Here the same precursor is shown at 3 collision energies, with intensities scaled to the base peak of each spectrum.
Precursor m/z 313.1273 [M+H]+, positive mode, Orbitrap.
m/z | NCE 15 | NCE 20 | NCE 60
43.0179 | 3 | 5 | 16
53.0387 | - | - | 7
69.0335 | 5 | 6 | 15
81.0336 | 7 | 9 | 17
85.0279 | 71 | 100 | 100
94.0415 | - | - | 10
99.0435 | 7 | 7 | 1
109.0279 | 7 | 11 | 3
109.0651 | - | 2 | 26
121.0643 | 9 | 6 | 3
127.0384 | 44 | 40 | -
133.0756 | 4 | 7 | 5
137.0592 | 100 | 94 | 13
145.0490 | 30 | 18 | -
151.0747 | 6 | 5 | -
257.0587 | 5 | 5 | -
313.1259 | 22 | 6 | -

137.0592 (C8H9O2+) dominates at low energy and 85.0279 (C4H5O2+) at high energy.
Assign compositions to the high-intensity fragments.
145.0490 C6H9O4+, 137.0592 C8H9O2+, 127.0384 C6H7O3+, 109.0651 C7H9O+, 109.0279 C6H5O2+, 85.0279 C4H5O2+, 81.0336 C5H5O+, 69.0335 C4H5O+
Neutral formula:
C15H20O7
What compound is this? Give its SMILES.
COc1ccc(C2OCC3OC(OC)C(O)C(O)C3O2)cc1
